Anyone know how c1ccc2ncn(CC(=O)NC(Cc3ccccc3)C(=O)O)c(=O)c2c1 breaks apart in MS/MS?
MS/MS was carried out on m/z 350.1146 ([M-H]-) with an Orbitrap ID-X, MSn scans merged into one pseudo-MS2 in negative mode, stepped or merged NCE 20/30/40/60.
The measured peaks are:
MZ	norm. int.	ion
41.998	14	CNO-
132.045	11
145.040	100	C8H5N2O-
147.044	8	C9H7O2-
158.048	8	C9H6N2O-
159.055	70	C9H7N2O-
164.070	16	C9H10NO2-
350.112	29	C19H16N3O4-
